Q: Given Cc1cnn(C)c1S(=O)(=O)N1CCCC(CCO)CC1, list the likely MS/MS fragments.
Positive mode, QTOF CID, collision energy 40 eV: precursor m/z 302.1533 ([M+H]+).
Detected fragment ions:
159.0231 999
111.0558 394
112.1126 284 C7H14N+
96.0817 246 C6H10N+
95.0609 195 C5H7N2+
110.0971 171 C7H12N+
98.0973 135 C6H12N+
124.1125 130 C8H14N+
82.0657 90 C5H8N+
95.0865 88 C7H11+
83.0739 81 C5H9N+
Ion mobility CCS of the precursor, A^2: 163.0
